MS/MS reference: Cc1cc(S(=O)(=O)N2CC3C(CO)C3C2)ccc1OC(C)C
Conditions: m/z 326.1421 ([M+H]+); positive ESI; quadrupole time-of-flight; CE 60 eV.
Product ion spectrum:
77.0394:100 = C6H5+
79.0549:30 = C6H7+
107.0497:17 = C7H7O+
123.0445:7
94.0658:2 = C6H8N+
CCS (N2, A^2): 181.1
